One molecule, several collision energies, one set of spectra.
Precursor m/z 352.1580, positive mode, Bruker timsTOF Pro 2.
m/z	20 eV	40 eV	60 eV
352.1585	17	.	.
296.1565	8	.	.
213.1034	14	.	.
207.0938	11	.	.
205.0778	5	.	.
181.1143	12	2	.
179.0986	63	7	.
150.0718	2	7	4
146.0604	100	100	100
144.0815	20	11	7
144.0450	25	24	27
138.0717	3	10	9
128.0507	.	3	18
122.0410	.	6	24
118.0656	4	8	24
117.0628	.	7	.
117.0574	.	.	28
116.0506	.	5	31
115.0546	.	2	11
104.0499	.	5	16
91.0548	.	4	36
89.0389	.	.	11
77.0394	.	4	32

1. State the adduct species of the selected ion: [M+H]+
2. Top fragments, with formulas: 207.0938 C11H12FN2O+; 181.1143 C10H14FN2+; 179.0986 C10H12FN2+; 122.0410 C7H5FN+; 118.0656 C8H8N+; 115.0546 C9H7+; 104.0499 C7H6N+; 89.0389 C7H5+
3. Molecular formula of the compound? C19H18FN5O
4. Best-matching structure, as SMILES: O=C(c1cn(-c2ccccc2)nn1)N1CCN(c2ccccc2F)CC1
